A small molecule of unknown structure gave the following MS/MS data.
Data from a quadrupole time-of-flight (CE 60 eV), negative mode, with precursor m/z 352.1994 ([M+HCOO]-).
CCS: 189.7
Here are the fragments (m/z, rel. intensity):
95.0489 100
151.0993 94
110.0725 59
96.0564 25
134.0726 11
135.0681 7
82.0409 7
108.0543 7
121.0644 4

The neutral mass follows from [M+HCOO]- as 352.1994 - 44.9982 = 307.2012 Da.
Candidates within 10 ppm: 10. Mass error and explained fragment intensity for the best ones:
C15H25N5O2 +1.2 ppm, 100%
C10H26ClN9 +4.0 ppm, 63%
C13H30N3O3P -4.2 ppm, 95%
C13H24F3N5 +9.2 ppm, 94%
C15H30FNO2S +10.0 ppm, 93%
Chosen: C15H25N5O2. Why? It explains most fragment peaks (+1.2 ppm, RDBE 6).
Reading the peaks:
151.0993 C7H11N4-, loss of C9H15NO4
134.0726 C7H8N3-, loss of C9H18N2O4
110.0725 C5H8N3-, loss of C11H18N2O4
96.0564 C4H6N3-, loss of C12H20N2O4
95.0489 C6H7O-, loss of C10H19N5O3
Q: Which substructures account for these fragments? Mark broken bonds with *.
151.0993 *NC1CCc2nc(C)nn2C1
134.0726 *C1CCc2nc(C)nn2C1
95.0489 *CCC1(*)CCOC1
The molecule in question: 1-{2-methyl-5H,6H,7H,8H-[1,2,4]triazolo[1,5-a]pyridin-6-yl}-3-(3-propyloxolan-3-yl)urea (C15H25N5O2), SMILES CCCC1(NC(=O)NC2CCc3nc(C)nn3C2)CCOC1.
